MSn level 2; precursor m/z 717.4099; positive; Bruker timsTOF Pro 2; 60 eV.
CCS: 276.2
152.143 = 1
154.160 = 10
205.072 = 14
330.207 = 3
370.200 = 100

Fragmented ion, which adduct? [2M+Na]+. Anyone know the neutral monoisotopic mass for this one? 347.2097. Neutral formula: C20H29NO4. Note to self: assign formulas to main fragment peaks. 370.200 C20H29NNaO4+, 154.160 C10H20N+. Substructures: amide; alcohol; methoxy; benzene ring; pyrrolidine. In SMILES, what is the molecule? c1(C(=O)N2CCCC2C2CCCCC2O)ccc(OCC)c(OC)c1.
